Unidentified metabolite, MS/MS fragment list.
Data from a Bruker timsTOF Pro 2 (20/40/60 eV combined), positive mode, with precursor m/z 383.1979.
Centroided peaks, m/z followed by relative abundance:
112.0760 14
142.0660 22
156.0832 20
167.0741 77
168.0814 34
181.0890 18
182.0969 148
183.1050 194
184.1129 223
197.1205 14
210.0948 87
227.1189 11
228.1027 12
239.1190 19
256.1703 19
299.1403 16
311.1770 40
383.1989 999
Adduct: [M+H]+
Formula: C22H26N2O4
Smiles: c12cc(C)ccc1nc(C1CC1)cc2C(=O)N(CCC(=O)O)CC1CCCO1
Name: 3-[1-(2-cyclopropyl-6-methylquinolin-4-yl)-N-[(oxolan-2-yl)methyl]formamido]propanoic acid
